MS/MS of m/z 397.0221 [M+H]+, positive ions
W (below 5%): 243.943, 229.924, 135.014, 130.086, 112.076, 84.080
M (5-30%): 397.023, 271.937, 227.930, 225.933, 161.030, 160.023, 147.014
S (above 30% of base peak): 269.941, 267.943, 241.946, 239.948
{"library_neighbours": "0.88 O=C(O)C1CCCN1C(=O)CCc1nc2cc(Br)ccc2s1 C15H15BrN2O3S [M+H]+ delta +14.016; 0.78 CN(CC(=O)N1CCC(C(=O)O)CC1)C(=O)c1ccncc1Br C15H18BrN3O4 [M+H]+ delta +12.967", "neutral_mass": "396.0143", "formula": "C16H17BrN2O3S", "precursor_ion": "C16H18BrN2O3S+", "smiles": "O=C(O)C1CCN(C(=O)CCc2nc3cc(Br)ccc3s2)CC1", "instrument": "Bruker timsTOF Pro 2", "collision_energy": "20/40/60 eV combined", "ccs": "186.4"}
